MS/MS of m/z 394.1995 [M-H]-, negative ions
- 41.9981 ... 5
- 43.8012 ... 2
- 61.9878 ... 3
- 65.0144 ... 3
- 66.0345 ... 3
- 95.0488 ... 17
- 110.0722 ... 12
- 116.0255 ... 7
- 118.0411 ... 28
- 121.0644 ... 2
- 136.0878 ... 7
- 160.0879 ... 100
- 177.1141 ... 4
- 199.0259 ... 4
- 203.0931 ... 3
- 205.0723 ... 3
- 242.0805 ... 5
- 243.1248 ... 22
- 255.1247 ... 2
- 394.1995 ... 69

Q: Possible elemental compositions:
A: C20H25N7O2 (-0.5 ppm), C12H29N9O4S (+1.2 ppm), C15H25F4N7O (+2.8 ppm), C19H29F4NO3 (-4.0 ppm); 30 CHNOPSFCl formulas within 5 ppm
Q: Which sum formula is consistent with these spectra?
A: C20H25N7O2
Q: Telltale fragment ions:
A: 41.9981 = cyanate
Q: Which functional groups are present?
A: amide; lactam; pyridine; pyrazole
Q: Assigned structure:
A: Cc1cc(N2CCCC(NC(=O)c3cnc4c(cnn4C(C)C)c3)C2=O)n(C)n1
Q: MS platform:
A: Orbitrap ID-X, MSn scans merged into one pseudo-MS2
Q: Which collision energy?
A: merged NCE 20/40/45/60
